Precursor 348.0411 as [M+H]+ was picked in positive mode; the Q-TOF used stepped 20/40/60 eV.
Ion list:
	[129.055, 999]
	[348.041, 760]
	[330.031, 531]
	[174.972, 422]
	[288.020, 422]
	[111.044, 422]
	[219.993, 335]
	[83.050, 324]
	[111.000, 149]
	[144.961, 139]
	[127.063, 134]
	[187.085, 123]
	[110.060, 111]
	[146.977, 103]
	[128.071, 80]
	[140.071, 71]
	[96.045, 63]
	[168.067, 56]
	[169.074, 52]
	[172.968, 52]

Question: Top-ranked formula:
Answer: C14H15Cl2NO5
Question: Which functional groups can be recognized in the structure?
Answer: carboxylic acid, amide, benzene ring, aryl chloride
Question: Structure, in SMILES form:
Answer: c1cc(Cl)cc(Cl)c1OCC(=O)NC1(CC(=O)O)CCOC1
